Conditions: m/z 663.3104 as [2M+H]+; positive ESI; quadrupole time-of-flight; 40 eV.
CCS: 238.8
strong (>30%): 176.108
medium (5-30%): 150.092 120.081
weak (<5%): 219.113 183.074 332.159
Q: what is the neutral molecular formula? C15H20F3N3O2
Give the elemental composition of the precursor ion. C30H41F6N6O4+
Fragment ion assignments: 219.113 C12H15N2O2+, 183.074 C6H10F3N2O+, 120.081 C8H10N+
Report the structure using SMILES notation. CCC(=O)Nc1ccc(C(C)NC(=O)NCCC(F)(F)F)cc1
